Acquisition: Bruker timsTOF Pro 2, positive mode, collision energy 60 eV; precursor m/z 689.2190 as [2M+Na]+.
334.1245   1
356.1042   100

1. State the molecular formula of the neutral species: C16H19N3O3S
